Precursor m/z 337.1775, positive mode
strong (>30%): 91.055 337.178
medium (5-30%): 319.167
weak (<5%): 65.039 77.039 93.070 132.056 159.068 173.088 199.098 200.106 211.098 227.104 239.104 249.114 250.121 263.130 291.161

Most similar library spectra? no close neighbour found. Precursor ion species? [M+H]+. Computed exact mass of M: 336.1699. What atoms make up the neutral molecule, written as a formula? C18H20N6O. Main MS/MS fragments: 319.167 C18H19N6+; 91.055 C7H7+. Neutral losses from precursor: H2O (water) to 319.167. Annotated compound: rac-(3aR,6S,6aS)-1-{3-benzyl-3H-[1,2,3]triazolo[4,5-d]pyrimidin-7-yl}-octahydrocyclopenta[b]pyrrol-6-ol. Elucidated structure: OC1CCC2CCN(c3ncnc4c3nnn4Cc3ccccc3)C12. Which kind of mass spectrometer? Bruker timsTOF Pro 2. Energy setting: stepped 20/40/60 eV. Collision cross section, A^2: 181.3.
